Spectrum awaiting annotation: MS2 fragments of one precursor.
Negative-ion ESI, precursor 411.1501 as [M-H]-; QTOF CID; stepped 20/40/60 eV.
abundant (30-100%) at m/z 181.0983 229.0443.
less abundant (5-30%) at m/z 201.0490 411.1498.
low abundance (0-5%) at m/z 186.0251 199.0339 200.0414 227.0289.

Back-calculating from [M-H]-, 411.1501 + 1.0073 yields a neutral mass of 412.1574 Da.
With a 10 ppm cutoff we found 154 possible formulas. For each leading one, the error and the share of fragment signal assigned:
C14H24N10OS2 -0.5 ppm, 100%
C21H24N4O3S +1.1 ppm, 100%
C13H20N10O6 +1.6 ppm, 100%
The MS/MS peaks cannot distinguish C21H24N4O3S from C13H20N10O6. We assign C21H24N4O3S (+1.1 ppm error, RDBE 12).
Interpretation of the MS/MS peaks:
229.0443 C12H9N2OS-, loss of C9H14N2O2
227.0289 C12H7N2OS-, loss of C9H16N2O2
201.0490 C11H9N2S-, loss of C10H14N2O3
200.0414 C11H8N2S-, loss of C10H15N2O3
199.0339 C11H7N2S-, loss of C10H16N2O3
181.0983 C9H13N2O2-, loss of C12H10N2OS
Rough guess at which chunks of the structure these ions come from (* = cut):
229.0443 *c1sc2nc(-c3ccco3)nc(C)c2c1C
227.0289 *c1sc2nc(-c3ccco3)nc(C)c2c1C
181.0983 *C(=O)NC1(C(=O)NC)CCCCC1
Record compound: 2-(furan-2-yl)-4,5-dimethyl-N-[1-(methylcarbamoyl)cyclohexyl]thieno[2,3-d]pyrimidine-6-carboxamide [C21H24N4O3S] CNC(=O)C1(NC(=O)c2sc3nc(-c4ccco4)nc(C)c3c2C)CCCCC1
